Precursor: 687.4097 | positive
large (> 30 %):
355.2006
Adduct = [2M+Na]+
Formula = C19H28N2O3
Instrument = Bruker timsTOF Pro 2
Collision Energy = 40 eV
Ccs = 267.6
